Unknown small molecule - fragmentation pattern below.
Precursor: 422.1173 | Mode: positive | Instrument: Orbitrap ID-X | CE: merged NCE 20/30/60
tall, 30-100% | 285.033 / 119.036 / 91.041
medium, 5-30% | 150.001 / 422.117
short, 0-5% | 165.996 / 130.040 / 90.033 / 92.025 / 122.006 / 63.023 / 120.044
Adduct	[M+H]+
Neutral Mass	421.1096
Precursor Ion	C22H20N3O4S+
Fragments	285.033 C14H9N2O3S+, 165.996 C7H4NO2S+, 150.001 C7H4NOS+, 119.036 C7H5NO+, 91.041 C6H5N+
Formula	C22H19N3O4S
Rdbe	15
Groups	amide, aniline nitrogen, nitrile, sulfonamide, benzene ring
Smiles	CCOc1ccccc1NC(=O)c1cccc(NS(=O)(=O)c2ccc(C#N)cc2)c1
